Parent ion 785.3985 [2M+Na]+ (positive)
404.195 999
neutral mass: 381.2052
formula: C22H27N3O3
fragments: 404.195 C22H27N3NaO3+
instrument: Bruker timsTOF Pro 2
collision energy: 40 eV
ccs: 278.7
